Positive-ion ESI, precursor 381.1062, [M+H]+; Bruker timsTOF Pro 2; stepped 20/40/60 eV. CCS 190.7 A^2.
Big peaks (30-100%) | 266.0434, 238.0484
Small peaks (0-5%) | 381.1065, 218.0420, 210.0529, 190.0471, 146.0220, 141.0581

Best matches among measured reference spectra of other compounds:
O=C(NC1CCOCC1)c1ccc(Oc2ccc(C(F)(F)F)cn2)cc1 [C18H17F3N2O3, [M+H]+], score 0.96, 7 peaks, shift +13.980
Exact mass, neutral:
380.0984
Empirical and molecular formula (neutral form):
C18H15F3N2O4
Fragment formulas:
266.0434 C13H7F3NO2+, 238.0484 C12H7F3NO+, 146.0220 C6H3F3N+
Canonical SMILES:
O=C(O)C1CCCN1C(=O)c1ccc(Oc2ccc(C(F)(F)F)cn2)cc1
